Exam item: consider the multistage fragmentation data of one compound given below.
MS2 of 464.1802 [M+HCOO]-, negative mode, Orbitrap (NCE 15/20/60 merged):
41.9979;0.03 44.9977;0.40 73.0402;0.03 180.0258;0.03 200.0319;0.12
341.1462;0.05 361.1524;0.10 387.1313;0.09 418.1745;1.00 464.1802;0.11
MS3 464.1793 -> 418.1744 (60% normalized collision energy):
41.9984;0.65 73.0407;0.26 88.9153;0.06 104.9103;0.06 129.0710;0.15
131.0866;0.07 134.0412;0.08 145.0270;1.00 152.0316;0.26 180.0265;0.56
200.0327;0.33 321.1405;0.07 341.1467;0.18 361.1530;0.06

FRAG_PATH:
C23H25F3N3O4- -(CH2O2)-> C22H23F3N3O2-
{"formula": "C22H24F3N3O2", "name": "N-METHYL-3-[3-({[4-(TRIFLUOROMETHYL)PHENYL]METHYL}CARBAMOYL)PHENYL]PIPERIDINE-1-CARBOXAMIDE", "smiles": "c1(C(=O)NCc2ccc(C(F)(F)F)cc2)cccc(C2CCCN(C(=O)NC)C2)c1"}
